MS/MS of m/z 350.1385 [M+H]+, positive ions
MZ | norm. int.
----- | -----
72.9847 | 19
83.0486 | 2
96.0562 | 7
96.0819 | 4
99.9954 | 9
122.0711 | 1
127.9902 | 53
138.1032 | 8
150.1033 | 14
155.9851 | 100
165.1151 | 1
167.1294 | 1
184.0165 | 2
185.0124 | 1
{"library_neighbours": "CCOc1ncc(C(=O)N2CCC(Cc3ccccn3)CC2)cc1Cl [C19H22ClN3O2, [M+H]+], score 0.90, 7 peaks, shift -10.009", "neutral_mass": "349.1306", "candidate_formulas": "C16H20ClN5O2 (+1.9 ppm), C11H26ClFN3O4P (-6.1 ppm), C13H26ClF2NO3S (+6.4 ppm); 71 CHNOPSFCl formulas within 10 ppm", "formula": "C16H20ClN5O2", "rdbe": "9", "smiles": "C1CCc2nnc(CNC(=O)c3cnc(OCC)c(Cl)c3)n2CC1", "instrument": "Bruker timsTOF Pro 2", "collision_energy": "60 eV", "ccs": "190.6"}
